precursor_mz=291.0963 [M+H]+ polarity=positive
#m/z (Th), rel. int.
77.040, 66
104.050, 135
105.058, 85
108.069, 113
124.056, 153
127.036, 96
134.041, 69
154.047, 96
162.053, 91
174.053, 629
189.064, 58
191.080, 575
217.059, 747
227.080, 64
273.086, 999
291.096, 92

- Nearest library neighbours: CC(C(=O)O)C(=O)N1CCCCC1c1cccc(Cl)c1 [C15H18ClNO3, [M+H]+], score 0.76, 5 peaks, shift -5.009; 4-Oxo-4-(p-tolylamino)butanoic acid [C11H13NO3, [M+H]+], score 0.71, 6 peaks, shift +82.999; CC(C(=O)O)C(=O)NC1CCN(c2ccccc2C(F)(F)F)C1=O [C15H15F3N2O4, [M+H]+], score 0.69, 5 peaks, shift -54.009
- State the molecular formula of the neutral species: C12H13F3N2O3
- functional_groups: carboxylic acid, amide, aniline nitrogen, benzene ring, trifluoromethyl
- Write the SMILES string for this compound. CC(C(=O)O)C(=O)Nc1cccc(NCC(F)(F)F)c1
- What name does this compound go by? 2-methyl-2-({3-[(2,2,2-trifluoroethyl)amino]phenyl}carbamoyl)acetic acid
- MS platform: Bruker timsTOF Pro 2
- Collision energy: 20/40/60 eV combined
- Collision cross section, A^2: 162.7
